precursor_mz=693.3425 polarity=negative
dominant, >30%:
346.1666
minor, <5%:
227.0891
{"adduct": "[2M-H]-", "neutral_mass": "347.1746", "formula": "C20H21N5O", "smiles": "O=C(c1ccc(-c2nc(C3CC3)n[nH]2)cc1)N1CCCC1c1ccc[nH]1", "name": "3-cyclopropyl-5-{4-[2-(1H-pyrrol-2-yl)pyrrolidine-1-carbonyl]phenyl}-1H-1,2,4-triazole", "instrument": "Bruker timsTOF Pro 2", "collision_energy": "40 eV", "ccs": "264.4"}
